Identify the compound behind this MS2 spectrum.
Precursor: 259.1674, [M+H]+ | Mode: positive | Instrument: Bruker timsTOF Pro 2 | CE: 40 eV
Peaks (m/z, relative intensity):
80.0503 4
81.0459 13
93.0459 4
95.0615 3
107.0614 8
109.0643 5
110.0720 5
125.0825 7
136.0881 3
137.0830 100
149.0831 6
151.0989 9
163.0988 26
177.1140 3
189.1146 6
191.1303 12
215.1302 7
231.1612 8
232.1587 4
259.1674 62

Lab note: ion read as [M+H]+, so M = 259.1674 - 1.0073 = 258.1601 Da.
Even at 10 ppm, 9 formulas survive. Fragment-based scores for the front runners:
C10H19FN6O -1.2 ppm, 77%
C13H18N6 +3.2 ppm, 100%
C12H23ClN4 -3.9 ppm, 17%
C12H22N2O4 +8.4 ppm, 40%
C10H22N6S -9.8 ppm, 71%
We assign C13H18N6, which fits the MS/MS peaks best (+3.2 ppm; RDBE = 8).
Fragment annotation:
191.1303 C10H15N4+, loss of C3H4N2
163.0988 C8H11N4+, loss of C5H8N2
151.0989 C7H11N4+, loss of C6H8N2
137.0830 C6H9N4+, loss of C7H10N2
81.0459 C4H5N2+, loss of C9H14N4
Taken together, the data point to CNc1cc(N2CCC(c3cn[nH]c3)CC2)ncn1 (C13H18N6).
